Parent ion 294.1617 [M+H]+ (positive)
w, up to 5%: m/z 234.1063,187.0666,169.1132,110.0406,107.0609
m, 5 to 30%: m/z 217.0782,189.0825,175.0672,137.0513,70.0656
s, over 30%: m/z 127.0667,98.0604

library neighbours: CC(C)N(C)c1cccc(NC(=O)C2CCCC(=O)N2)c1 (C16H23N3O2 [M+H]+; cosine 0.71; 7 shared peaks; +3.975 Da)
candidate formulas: C15H20FN3O2 (+1.6 ppm), C15H23N3OS (-6.0 ppm), C10H20F5N3O (+6.0 ppm), C8H17F2N9O (+6.9 ppm), C13H19F4N3 (+9.9 ppm); 15 CHNOPSFCl formulas within 10 ppm
formula: C15H20FN3O2
fragments: 217.0782 C12H10FN2O+; 189.0825 C11H10FN2+; 137.0513 C7H6FN2+; 127.0667 C6H8FN2+; 98.0604 C5H8NO+
smiles: CC(C)Nc1cccc(F)c1NC(=O)C1CCCC(=O)N1
name: (2R)-N-{2-fluoro-6-[(propan-2-yl)amino]phenyl}-6-oxopiperidine-2-carboxamide
instrument: Bruker timsTOF Pro 2
collision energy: 40 eV
ccs: 167.2
